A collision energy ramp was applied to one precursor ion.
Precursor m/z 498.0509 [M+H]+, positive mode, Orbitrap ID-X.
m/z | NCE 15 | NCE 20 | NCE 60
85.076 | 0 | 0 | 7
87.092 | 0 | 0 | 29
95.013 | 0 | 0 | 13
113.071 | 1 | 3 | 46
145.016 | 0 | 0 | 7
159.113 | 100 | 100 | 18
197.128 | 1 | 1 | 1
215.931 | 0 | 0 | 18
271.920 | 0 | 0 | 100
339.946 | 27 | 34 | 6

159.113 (C7H15N2O2+) is most intense at low collision energy but is overtaken by 271.920 (C8H3INO2+) at high collision energy.
Q: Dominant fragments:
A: 339.946 C12H7INO3+; 271.920 C8H3INO2+; 215.931 C6H3IN+; 159.113 C7H15N2O2+; 113.071 C5H9N2O+; 95.013 C5H3O2+; 87.092 C4H11N2+
Q: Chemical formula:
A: C19H20IN3O5
Q: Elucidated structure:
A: N(C(=O)c1ccco1)c1ccc(I)cc1C(=O)N1CCN(C(=O)OCC)CC1
